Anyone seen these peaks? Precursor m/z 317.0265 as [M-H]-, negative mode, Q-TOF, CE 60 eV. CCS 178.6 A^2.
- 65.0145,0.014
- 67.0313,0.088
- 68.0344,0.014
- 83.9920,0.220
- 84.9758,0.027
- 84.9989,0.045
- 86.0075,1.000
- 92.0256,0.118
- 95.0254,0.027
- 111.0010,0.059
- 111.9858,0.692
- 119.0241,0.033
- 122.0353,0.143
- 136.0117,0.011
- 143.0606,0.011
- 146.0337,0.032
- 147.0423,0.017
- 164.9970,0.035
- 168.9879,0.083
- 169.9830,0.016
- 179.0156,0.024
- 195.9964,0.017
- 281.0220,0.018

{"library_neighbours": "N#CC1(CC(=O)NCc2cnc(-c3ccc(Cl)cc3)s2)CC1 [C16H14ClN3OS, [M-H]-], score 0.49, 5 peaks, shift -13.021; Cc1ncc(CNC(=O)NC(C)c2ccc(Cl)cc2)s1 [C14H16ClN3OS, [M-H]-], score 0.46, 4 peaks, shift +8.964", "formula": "C14H11ClN4OS", "fragments": "122.0353 C5H4N3O-; 92.0256 C4H2N3-; 86.0075 C3H4NS-; 83.9920 C3H2NS-; 67.0313 C3H3N2-", "smiles": "O=C(NCc1cnc(-c2ccc(Cl)cc2)s1)c1cc[nH]n1"}
